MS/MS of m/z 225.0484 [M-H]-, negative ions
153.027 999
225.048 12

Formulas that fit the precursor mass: C10H8F2N2O2 (+1.3 ppm), C15H11Cl (+3.3 ppm), C13H10N2S (-3.5 ppm); 7 CHNOPSFCl formulas within 5 ppm
Give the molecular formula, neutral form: C10H8F2N2O2
PRECURSOR_FORMULA: C10H7F2N2O2-
Interpreted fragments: 153.027 C7H3F2N2-
Putative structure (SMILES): c12cc(F)c(F)cc1ncn2CCC(=O)O
MS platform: Orbitrap ID-X
Which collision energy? 20% (normalized)
